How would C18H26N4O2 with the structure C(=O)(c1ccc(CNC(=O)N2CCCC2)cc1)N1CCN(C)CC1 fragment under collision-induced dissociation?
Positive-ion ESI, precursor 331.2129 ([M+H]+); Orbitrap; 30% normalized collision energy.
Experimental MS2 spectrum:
30-100%: 231.113 [C13H15N2O2+]. 5-30%: 72.080 [C4H10N+], 149.070 [C8H9N2O+], 160.039 [C9H6NO2+]. 0-5%: 121.064 [C8H9O+], 125.107.
